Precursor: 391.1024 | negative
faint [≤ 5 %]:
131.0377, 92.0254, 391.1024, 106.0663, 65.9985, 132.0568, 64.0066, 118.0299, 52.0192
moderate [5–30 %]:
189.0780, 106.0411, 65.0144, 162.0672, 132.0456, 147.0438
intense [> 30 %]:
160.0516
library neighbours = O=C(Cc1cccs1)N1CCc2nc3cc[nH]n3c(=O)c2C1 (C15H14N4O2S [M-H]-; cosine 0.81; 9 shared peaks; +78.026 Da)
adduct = [M-H]-
candidate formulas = C18H15F3N4O3 (+0.1 ppm), C16H20F3N2O4P (-4.1 ppm), C12H20N6O7S (-4.4 ppm); 86 CHNOPSFCl formulas within 5 ppm
formula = C18H15F3N4O3
fragments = 189.0780 C9H9N4O-; 160.0516 C8H6N3O-; 106.0411 C5H4N3-
groups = amide; benzene ring; pyrazole; pyrimidine; trifluoromethyl
name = 7-{2-[4-(trifluoromethoxy)phenyl]acetyl}-5,6,7,8-tetrahydropyrazolo[1,5-a]pyrido[4,3-d]pyrimidin-9(1H)-one
smiles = O=C(Cc1ccc(OC(F)(F)F)cc1)N1CCc2nc3cc[nH]n3c(=O)c2C1
instrument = Orbitrap ID-X, MSn scans merged into one pseudo-MS2
collision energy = NCE 20/40/45/60 merged
